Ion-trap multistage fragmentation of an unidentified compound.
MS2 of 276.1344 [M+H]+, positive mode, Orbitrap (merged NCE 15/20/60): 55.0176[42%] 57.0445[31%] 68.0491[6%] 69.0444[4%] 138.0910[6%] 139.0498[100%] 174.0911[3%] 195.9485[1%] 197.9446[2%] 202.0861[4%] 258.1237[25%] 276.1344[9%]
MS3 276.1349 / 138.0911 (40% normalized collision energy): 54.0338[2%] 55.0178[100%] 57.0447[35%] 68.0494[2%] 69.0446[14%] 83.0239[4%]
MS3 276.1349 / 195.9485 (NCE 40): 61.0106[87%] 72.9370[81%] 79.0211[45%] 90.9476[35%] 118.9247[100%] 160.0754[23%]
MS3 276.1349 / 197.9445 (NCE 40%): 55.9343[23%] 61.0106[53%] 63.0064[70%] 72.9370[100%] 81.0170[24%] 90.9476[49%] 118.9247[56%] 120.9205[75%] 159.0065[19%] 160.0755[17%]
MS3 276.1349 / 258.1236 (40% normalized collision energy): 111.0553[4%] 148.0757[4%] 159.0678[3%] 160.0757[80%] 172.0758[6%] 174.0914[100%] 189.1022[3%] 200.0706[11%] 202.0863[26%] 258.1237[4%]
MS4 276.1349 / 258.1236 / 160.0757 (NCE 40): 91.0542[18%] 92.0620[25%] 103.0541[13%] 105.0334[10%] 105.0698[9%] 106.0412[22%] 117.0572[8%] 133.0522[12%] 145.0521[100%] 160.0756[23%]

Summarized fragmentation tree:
C14H18N3O3+, minus C6H6N2O2 gives C8H12NO+
C14H18N3O3+, minus H2O gives C14H16N3O2+, minus C4H6N2O gives C10H10NO+
FORMULA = C14H17N3O3
SMILES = CCc1ccc(O)c(NC(=O)CCc2nc(C)no2)c1
